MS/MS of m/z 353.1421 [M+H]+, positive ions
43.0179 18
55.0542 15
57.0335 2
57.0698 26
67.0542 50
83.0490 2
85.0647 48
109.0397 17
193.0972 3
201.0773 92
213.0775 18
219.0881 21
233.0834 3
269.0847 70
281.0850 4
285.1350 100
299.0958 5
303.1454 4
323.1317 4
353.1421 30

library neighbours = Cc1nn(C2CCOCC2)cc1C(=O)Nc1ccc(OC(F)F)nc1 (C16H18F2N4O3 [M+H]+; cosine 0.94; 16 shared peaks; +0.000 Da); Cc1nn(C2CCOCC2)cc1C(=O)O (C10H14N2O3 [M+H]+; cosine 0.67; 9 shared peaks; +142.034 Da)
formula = C16H18F2N4O3
fragments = 285.1350 C15H17N4O2+; 269.0847 C11H11F2N4O2+; 201.0773 C10H9N4O+; 85.0647 C5H9O+; 67.0542 C5H7+
diagnostic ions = 57.0698 = butyl cation
smiles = Cc1c(C(=O)Nc2ccc(OC(F)F)nc2)cnn1C1CCOCC1
instrument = Orbitrap ID-X
collision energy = NCE 30%
